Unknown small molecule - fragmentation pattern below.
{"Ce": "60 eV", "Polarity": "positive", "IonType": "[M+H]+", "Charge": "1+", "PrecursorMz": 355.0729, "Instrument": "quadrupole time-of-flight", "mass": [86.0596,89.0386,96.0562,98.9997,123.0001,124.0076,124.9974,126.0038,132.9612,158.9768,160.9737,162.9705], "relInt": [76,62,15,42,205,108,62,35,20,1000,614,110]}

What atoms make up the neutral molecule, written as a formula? C15H16Cl2N4O2
SMILES: O=C(Nc1ccnn1Cc1ccc(Cl)cc1Cl)C1CNCCO1
Can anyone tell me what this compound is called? N-{1-[(2,4-dichlorophenyl)methyl]-1H-pyrazol-5-yl}morpholine-2-carboxamide
